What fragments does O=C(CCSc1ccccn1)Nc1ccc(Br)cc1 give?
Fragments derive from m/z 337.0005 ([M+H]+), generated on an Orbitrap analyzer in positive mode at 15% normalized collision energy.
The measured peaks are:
**>30%** 112.021 [C5H6NS+]
**5-30%** 166.032 [C8H8NOS+], 225.987 [C9H9BrNO+], 337.001 [C14H14BrN2OS+]
